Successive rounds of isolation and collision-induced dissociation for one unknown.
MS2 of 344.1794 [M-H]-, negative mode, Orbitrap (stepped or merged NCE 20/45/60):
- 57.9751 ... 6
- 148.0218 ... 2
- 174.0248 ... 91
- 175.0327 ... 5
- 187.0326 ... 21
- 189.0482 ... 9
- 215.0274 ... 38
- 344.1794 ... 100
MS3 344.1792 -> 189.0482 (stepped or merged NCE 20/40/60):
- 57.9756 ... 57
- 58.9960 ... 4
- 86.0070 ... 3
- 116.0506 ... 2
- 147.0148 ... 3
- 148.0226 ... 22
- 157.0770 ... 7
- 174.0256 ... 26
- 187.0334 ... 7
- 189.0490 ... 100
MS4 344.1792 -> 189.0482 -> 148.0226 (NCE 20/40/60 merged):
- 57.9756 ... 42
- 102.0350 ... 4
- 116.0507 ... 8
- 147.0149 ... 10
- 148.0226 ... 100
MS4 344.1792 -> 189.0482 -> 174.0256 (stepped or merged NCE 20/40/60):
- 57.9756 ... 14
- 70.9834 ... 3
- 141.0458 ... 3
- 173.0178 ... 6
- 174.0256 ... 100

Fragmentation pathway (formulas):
C19H26N3OS- -(C9H17NO)-> C10H9N2S- -(C2H3N)-> C8H6NS-
C19H26N3OS- -(C9H17NO)-> C10H9N2S- -(CH3)-> C9H6N2S-
Which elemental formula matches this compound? C19H27N3OS
Give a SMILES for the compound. CC(C)(C)CC(C)(C)NC(=O)CSc1ncc(-c2ccccc2)[nH]1
What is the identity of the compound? 2-[(5-phenyl-1H-imidazol-2-yl)sulfanyl]-N-(2,4,4-trimethylpentan-2-yl)acetamide
